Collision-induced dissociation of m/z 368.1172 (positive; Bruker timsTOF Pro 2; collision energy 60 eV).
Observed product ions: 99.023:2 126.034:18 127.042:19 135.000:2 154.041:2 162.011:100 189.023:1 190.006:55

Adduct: [M+H]+
Formula: C20H18ClN3O2
Rdbe: 13
Smiles: O=C(c1ccc(Cl)c2cccnc12)N1CCN(c2ccccc2O)CC1
